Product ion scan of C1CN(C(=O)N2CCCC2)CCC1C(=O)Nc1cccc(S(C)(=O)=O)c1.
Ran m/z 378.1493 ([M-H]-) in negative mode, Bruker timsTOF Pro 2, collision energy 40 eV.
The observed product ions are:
strong (>30%): 170.0286 378.1499
medium (5-30%): 155.0045 201.1038 207.1139 299.1637
weak (<5%): 91.0430 108.0454 136.0399 181.9921 258.1242 298.1567
Ion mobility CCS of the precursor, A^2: 202.2
